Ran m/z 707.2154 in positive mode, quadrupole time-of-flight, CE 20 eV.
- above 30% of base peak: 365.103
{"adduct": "[2M+Na]+", "formula": "C17H15FN4O3", "precursor_ion": "C34H30F2N8NaO6+"}
